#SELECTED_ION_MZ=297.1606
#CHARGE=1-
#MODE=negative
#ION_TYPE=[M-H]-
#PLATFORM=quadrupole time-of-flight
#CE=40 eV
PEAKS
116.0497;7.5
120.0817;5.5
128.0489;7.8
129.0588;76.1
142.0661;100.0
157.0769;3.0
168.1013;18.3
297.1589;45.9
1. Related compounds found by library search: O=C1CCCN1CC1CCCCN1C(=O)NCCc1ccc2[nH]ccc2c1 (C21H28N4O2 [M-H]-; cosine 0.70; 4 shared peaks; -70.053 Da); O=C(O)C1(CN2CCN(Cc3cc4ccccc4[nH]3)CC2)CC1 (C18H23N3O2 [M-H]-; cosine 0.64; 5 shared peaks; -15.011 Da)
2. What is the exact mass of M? 298.1681
3. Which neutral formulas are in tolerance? C18H22N2O2 (-0.8 ppm), C10H26N4O4S (+1.3 ppm), C12H28Cl2N4 (-4.1 ppm); 24 CHNOPSFCl formulas within 10 ppm
4. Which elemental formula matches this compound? C18H22N2O2
5. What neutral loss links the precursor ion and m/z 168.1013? C9H7N
6. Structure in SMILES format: O=C(CCc1ccc2[nH]ccc2c1)N1CC(C2CCOC2)C1
